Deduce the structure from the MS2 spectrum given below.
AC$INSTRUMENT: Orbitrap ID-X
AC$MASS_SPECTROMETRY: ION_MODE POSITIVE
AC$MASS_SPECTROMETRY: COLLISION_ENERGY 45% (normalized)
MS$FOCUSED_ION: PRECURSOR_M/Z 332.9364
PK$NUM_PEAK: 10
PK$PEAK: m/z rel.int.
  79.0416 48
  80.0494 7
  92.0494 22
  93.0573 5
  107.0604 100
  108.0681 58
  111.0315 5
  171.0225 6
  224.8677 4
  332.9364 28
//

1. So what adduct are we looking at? [M+H]+
2. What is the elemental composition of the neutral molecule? C10H9BrN2O2S2
3. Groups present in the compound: sulfonamide, pyridine, thiophene, aryl bromide
4. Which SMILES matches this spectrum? O=S(=O)(NCc1cccnc1)c1ccc(Br)s1
